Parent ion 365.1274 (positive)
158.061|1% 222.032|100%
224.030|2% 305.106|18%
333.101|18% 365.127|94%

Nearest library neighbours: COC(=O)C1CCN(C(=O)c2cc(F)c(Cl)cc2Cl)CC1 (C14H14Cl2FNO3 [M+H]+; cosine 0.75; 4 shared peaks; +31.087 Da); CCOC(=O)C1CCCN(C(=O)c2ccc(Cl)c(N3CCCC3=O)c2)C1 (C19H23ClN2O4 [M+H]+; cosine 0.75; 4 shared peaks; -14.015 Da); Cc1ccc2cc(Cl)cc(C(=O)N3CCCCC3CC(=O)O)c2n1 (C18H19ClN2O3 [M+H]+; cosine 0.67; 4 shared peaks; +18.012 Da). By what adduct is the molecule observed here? [M+H]+. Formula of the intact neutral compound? C18H21ClN2O4. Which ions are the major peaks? 333.101 C17H18ClN2O3+, 305.106 C16H18ClN2O2+, 222.032 C11H9ClNO2+. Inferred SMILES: COC(=O)C1CCN(C(=O)c2ccc(Cl)c(N3CCCC3=O)c2)CC1. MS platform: Bruker timsTOF Pro 2. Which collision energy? 20 eV. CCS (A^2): 186.1.
